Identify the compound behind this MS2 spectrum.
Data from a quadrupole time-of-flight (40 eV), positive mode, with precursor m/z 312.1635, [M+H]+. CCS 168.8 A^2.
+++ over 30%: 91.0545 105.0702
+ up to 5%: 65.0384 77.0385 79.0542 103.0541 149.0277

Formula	C16H25NO3S
Smiles	CCCS(=O)(=O)CC(=O)NCC(C)(C)Cc1ccccc1
